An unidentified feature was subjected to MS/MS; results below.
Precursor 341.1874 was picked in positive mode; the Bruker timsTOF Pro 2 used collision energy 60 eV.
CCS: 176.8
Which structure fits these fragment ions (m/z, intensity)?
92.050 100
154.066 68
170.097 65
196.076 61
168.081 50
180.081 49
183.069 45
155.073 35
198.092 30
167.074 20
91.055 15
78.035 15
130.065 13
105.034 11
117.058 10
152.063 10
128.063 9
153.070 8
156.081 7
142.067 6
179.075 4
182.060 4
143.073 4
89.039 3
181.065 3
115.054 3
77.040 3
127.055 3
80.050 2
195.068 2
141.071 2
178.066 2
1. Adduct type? [M+H]+
2. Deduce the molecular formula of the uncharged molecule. C20H24N2O3
3. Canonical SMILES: c1ccc(COc2cccc(CN3CCOCC34CCOC4)c2)nc1
